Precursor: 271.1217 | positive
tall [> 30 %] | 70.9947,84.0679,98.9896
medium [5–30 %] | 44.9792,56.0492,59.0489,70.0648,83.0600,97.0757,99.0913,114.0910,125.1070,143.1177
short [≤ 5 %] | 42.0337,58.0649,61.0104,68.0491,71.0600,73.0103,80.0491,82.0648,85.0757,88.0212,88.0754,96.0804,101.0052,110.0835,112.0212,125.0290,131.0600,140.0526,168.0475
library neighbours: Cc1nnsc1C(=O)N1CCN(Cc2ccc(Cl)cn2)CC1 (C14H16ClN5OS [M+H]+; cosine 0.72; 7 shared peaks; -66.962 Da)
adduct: [M+H]+
formula: C11H18N4O2S
smiles: Cc1nnsc1C(=O)N1CCN(CC(C)O)CC1
instrument: Orbitrap ID-X
collision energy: NCE 60%
